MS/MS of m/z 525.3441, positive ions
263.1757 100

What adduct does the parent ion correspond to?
[2M+H]+
Which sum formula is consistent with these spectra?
C15H22N2O2
Write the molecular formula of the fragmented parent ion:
C30H45N4O4+
Which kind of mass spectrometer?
Bruker timsTOF Pro 2
Energy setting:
20 eV
CCS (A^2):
239.6
